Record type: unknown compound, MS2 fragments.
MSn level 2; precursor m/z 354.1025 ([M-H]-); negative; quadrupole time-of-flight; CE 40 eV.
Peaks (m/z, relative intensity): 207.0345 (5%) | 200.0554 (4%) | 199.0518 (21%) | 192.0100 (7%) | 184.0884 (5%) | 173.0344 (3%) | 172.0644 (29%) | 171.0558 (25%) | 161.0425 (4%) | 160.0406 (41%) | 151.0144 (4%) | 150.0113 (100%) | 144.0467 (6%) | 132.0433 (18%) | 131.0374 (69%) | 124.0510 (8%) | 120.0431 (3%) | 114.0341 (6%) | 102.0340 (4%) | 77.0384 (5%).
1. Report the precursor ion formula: C19H17ClN3O2-
2. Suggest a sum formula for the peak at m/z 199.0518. C11H7N2O2-
3. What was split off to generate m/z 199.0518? C8H10ClN
4. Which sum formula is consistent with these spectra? C19H18ClN3O2
5. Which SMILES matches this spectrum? o1nc(C)c(NC(=O)N(C)Cc2cccc(Cl)c2)c1-c1ccccc1
6. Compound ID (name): 1-[(3-chlorophenyl)methyl]-1-methyl-3-(3-methyl-5-phenyl-1,2-oxazol-4-yl)urea
